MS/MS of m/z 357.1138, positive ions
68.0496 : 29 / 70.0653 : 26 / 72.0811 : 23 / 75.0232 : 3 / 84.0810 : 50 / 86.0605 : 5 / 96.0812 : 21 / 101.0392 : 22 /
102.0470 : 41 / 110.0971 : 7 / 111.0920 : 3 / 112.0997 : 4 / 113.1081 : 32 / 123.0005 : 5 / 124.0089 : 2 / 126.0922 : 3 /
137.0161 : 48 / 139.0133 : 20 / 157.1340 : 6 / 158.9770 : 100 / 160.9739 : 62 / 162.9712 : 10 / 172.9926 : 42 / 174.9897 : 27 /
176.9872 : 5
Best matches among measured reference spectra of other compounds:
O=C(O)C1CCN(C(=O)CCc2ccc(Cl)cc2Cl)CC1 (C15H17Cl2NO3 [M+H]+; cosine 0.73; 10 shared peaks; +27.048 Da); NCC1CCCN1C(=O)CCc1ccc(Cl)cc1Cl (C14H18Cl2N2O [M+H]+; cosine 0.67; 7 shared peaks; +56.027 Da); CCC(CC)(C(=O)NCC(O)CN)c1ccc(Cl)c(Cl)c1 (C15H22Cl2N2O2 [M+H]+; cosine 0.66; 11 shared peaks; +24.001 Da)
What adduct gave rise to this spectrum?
[M+H]+
What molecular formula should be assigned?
C17H22Cl2N2O2
Annotate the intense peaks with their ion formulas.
172.9926 C8H7Cl2+; 158.9770 C7H5Cl2+; 137.0161 C8H6Cl+; 113.1081 C6H13N2+; 102.0470 C8H6+; 84.0810 C5H10N+; 70.0653 C4H8N+; 68.0496 C4H6N+
Which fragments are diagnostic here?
70.0653 = pyrrolinium (proline/pyrrolidine immonium)
Structure, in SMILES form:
O=C(CCc1ccc(Cl)cc1Cl)N1CC(O)C(N2CCCC2)C1
Instrument:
Bruker timsTOF Pro 2
CE:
60 eV
Collision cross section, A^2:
170.5
